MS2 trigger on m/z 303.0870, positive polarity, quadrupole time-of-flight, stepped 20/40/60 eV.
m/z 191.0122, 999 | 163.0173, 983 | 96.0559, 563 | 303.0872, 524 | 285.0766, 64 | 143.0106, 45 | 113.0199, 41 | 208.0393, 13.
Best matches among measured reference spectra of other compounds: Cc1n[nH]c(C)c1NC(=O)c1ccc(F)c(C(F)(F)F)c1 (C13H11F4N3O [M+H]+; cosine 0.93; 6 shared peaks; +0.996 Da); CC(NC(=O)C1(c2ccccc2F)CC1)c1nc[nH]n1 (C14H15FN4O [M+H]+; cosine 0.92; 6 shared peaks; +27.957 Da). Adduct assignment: [M+H]+. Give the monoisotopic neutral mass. 302.0791. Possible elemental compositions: C12H10F4N4O (+2.2 ppm), C10H15F4N2O2P (-3.3 ppm), C10H15N4O5P (+5.7 ppm), C11H14F4O5 (+6.6 ppm); 56 CHNOPSFCl formulas within 10 ppm. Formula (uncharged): C12H10F4N4O. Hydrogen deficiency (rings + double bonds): 8. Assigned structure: Cc1nc(CNC(=O)c2ccc(F)c(C(F)(F)F)c2)n[nH]1.
